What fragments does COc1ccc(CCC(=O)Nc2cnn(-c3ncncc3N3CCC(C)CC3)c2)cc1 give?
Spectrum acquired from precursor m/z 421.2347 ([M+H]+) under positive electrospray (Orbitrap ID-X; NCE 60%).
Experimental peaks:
(84.0556 42)
(98.0965 21)
(106.0401 50)
(108.0557 34)
(120.0559 26)
(121.0649 1000)
(134.0714 43)
(135.0805 22)
(162.0777 50)
(176.1187 50)
(189.1139 111)
(191.1295 25)
(203.1296 42)
(215.1297 22)
(230.1405 31)
(232.1561 45)
